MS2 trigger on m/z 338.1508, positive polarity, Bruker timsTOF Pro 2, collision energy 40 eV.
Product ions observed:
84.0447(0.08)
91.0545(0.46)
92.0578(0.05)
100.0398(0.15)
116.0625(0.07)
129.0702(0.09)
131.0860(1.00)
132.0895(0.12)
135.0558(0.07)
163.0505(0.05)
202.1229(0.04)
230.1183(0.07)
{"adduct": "[M+H]+", "formula": "C19H19N3O3", "smiles": "O=C(CCc1nc(-c2ccoc2)no1)N1CCC(c2ccccc2)C1"}
